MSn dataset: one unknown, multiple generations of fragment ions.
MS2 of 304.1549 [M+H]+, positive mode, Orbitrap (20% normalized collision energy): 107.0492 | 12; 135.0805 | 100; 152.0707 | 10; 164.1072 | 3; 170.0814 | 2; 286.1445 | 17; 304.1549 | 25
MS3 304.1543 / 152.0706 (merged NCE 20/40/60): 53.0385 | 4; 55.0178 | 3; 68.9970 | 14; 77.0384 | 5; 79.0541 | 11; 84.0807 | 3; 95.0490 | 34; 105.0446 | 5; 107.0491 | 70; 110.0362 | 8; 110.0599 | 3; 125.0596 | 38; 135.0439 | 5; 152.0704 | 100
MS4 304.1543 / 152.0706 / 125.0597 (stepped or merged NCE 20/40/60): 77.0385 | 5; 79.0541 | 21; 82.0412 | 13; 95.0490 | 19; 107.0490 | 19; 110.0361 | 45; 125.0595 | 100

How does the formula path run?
C17H22NO4+, minus C9H12O2 gives C8H10NO2+, minus CHN gives C7H9O2+
{"formula": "C17H21NO4", "smiles": "CC(Cc1ccc(O)cc1)NCC(O)c1cc(O)cc(O)c1", "name": "fenoterol"}
